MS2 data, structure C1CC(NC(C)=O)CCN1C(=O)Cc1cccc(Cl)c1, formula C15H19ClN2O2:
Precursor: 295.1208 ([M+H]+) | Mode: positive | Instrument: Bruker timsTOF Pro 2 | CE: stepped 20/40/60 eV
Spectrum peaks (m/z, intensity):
mass: 84.0809 89.0386 98.9997 125.0157 143.1187 236.0844 253.1106 295.1214
Intensity: 0.71 0.14 0.06 1.00 0.70 0.16 0.20 0.64
label: [C5H10N+] [C7H5+] - [C7H6Cl+] [C7H15N2O+] [C13H15ClNO+] [C13H18ClN2O+] [C15H20ClN2O2+]
